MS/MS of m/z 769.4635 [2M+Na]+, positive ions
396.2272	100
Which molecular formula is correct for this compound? C21H31N3O3. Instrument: Bruker timsTOF Pro 2. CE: 20 eV. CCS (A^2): 270.4.
